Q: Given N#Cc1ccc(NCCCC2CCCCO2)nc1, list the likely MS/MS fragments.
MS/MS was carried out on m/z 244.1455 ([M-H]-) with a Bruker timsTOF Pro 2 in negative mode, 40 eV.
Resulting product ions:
m/z 118.0410|100[C6H4N3-]  91.0302|43[C5H3N2-]  214.1344|18[C13H16N3-]  116.0252|17[C6H2N3-]  117.0435|7  244.1457|4[C14H18N3O-]  105.0464|4[C6H5N2-]  226.1386|3  131.0497|3  104.0366|3[C6H4N2-]  103.0301|2[C6H3N2-].
CCS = 162.6
